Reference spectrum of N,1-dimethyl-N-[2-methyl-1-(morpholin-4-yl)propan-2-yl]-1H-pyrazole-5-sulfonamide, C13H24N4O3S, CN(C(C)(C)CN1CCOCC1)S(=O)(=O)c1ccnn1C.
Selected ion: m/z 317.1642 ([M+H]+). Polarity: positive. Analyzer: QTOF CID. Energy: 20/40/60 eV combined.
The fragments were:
strong (>30%): 142.123
medium (5-30%): 86.061 112.076 317.164
weak (<5%): 127.100
CCS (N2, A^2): 167.2
